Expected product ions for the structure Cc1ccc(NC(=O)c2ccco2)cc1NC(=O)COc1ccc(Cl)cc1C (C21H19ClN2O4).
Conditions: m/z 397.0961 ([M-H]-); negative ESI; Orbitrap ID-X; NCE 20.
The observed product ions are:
141.0106 → 52
181.0055 → 2
187.0506 → 3
215.0816 → 3
216.0656 → 5
255.0766 → 31
339.0898 → 14
397.0953 → 100
